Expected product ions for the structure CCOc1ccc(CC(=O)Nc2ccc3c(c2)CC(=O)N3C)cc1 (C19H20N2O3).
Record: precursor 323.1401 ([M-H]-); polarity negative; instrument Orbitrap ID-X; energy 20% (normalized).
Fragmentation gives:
[106.0418, 6] <C7H6O->
[107.0496, 2] <C7H7O->
[161.0712, 10] <C9H9N2O->
[187.0504, 38] <C10H7N2O2->
[323.1392, 100] <C19H19N2O3->
